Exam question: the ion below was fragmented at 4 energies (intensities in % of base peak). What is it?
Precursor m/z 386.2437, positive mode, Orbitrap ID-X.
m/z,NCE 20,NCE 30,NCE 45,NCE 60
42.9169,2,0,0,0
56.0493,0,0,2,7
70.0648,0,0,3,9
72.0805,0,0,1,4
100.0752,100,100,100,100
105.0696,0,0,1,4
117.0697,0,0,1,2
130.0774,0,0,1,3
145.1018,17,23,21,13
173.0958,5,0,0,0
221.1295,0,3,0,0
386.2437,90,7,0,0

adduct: [M+H]+
fragments: 145.1018 C11H13+, 100.0752 C5H10NO+
formula: C22H31N3O3
smiles: Cc1cc(C)cc(C2(C(=O)N3CCN(C(=O)CN4CCOCC4)CC3)CC2)c1
